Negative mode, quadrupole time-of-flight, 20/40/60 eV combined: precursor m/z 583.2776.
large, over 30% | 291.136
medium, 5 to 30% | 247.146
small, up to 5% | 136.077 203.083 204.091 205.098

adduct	[2M-H]-
formula	C15H20N2O4
fragments	291.136 C15H19N2O4-, 247.146 C14H19N2O2-, 205.098 C11H13N2O2-, 136.077 C8H10NO-
smiles	CC(C)Oc1cncc(C(=O)N2CCC(C(=O)O)CC2)c1
